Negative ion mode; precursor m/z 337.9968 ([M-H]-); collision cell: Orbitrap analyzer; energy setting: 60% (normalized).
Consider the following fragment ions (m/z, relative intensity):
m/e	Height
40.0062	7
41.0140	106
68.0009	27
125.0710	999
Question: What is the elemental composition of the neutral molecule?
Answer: C13H14BrN3OS
Question: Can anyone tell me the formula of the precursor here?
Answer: C13H13BrN3OS-
Question: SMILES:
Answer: CC(C)CC(=O)Nc1nc(-c2ccc(Br)cc2)ns1
